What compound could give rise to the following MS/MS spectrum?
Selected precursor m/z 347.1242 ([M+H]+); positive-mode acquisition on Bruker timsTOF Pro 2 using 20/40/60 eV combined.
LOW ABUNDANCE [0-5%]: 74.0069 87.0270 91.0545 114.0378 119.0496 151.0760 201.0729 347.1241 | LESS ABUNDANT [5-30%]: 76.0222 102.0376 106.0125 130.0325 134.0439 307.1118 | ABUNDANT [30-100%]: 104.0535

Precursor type [M+H]+; M(neutral) = 347.1242 - 1.0073 = 346.1169 Da.
Accurate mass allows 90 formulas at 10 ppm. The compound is C15H20F2N2O3S (+1.9 ppm, 6 rings plus double bonds).
Fragment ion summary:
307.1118 C15H19N2O3S+, loss of F2H2
130.0325 C5H8NOS+, loss of C10H13F2NO2
104.0535 C4H10NS+, loss of C11H11F2NO3
102.0376 C4H8NS+, loss of C11H13F2NO3
76.0222 C2H6NS+, loss of C13H15F2NO3
Each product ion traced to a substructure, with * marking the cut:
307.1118 *C(*)Oc1cc(CCNC(=O)N2CCSCC2)ccc1OC
130.0325 *C(=O)N1CCSCC1
104.0535 *N1CCSCC1
102.0376 *N1CCSCC1
Identification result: N-{2-[3-(difluoromethoxy)-4-methoxyphenyl]ethyl}thiomorpholine-4-carboxamide (C15H20F2N2O3S) with SMILES COc1ccc(CCNC(=O)N2CCSCC2)cc1OC(F)F.
